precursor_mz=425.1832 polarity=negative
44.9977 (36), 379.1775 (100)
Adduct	[M+HCOO]-
Formula	C21H24N4O3
Smiles	NC(=O)NCc1ccc(C(=O)NCC2CC(=O)N(Cc3ccccc3)C2)cc1
Instrument	Orbitrap ID-X
Collision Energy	15% (normalized)
